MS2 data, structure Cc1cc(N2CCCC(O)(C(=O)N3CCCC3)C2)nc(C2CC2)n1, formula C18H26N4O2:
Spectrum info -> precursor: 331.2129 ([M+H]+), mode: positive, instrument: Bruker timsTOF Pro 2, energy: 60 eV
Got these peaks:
68.050 3
96.081 8
109.076 2
124.076 30
133.077 14
135.092 7
149.108 3
150.103 3
160.087 2
161.101 3
162.103 34
165.103 3
174.104 3
175.114 4
176.119 48
202.134 2
204.113 7
204.150 7
232.145 100
